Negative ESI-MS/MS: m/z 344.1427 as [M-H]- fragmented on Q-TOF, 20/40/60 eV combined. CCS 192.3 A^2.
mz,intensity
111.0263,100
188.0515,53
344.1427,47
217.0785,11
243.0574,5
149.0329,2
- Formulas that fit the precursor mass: C16H25FNO4P (-1.6 ppm), C18H20FN3O3 (+3.2 ppm), C15H25Cl2N5 (+3.7 ppm), C10H25ClFN7OS (-4.1 ppm), C13H29ClNO5P (+8.1 ppm); 58 CHNOPSFCl formulas within 10 ppm
- What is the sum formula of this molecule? C18H20FN3O3
- The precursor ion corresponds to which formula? C18H19FN3O3-
- Formula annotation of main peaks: 243.0574 C13H8FN2O2-; 217.0785 C12H10FN2O-; 188.0515 C11H7FNO-; 111.0263 C6H4FO-
- Structure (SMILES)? O=C(NCc1ccc(Oc2ccc(F)cc2)nc1)NCC1CCOC1
